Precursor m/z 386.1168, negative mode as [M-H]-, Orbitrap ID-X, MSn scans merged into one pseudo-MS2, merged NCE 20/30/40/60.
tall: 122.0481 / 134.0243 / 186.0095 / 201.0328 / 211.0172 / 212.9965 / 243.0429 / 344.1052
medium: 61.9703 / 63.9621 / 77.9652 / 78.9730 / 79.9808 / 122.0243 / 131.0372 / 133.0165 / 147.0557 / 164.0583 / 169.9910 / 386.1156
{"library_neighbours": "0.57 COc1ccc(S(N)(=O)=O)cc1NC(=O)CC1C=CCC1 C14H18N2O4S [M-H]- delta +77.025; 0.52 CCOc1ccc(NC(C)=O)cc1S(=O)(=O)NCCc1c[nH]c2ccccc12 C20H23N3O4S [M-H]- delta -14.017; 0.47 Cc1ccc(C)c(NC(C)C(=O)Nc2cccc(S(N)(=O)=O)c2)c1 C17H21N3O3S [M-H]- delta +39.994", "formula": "C19H21N3O4S", "groups": "amide; methoxy; sulfonamide; benzene ring; indole", "smiles": "COc1ccc(S(=O)(=O)NCCc2c[nH]c3ccccc23)cc1NC(C)=O"}
